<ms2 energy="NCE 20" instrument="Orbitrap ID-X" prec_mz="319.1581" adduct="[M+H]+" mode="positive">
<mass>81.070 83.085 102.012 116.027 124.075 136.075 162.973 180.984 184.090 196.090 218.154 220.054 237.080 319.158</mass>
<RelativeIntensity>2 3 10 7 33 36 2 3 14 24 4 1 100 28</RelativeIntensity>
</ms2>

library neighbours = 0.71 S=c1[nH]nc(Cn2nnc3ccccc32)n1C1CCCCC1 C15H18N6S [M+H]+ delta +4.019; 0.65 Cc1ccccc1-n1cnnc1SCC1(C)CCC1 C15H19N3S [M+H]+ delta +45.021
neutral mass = 318.1514
candidate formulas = C13H20F2N4O3 (+1.5 ppm), C16H22N4OS (-1.9 ppm), C17H28Cl2O (-2.8 ppm); 17 CHNOPSFCl formulas within 5 ppm
formula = C16H22N4OS
fragments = 237.080 C10H13N4OS+; 136.075 C8H10NO+; 124.075 C7H10NO+
groups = methoxy, aniline nitrogen, benzene ring
smiles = COc1cccc(NCc2n[nH]c(=S)n2C2CCCCC2)c1
